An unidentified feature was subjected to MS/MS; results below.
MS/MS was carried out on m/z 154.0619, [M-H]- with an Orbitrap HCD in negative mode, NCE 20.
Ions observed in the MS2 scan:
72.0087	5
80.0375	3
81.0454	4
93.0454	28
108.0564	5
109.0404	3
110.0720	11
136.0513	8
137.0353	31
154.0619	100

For [M-H]- the neutral molecule weighs 154.0619 + 1.0073 = 155.0692.
There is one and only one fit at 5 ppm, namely C6H9N3O2 (error -1.9 ppm, RDBE 4).
Working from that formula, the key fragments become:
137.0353 C6H5N2O2-, loss of ammonia (H3N)
136.0513 C6H6N3O-, loss of water (H2O)
110.0720 C5H8N3-, loss of carbon dioxide (CO2)
108.0564 C5H6N3-, loss of formic acid (or H2O + CO) (CH2O2)
93.0454 C5H5N2-, loss of CH3NO2
Structural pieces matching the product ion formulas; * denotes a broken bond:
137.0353 *C(Cc1cnc[nH]1)C(=O)O
136.0513 *C(=O)C(N)Cc1cnc[nH]1
110.0720 *C(N)Cc1cnc[nH]1
108.0564 *C(N)Cc1cnc[nH]1
Biosynthesis-based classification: Amino acids and Peptides; Small peptides; Aminoacids
Source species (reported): Caenorhabditis elegans, Phaseolus vulgaris, Trigonella foenum-graecum, Saccharomyces cerevisiae, among others
Here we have L-histidine, C6H9N3O2, whose SMILES is NC(Cc1cnc[nH]1)C(=O)O.
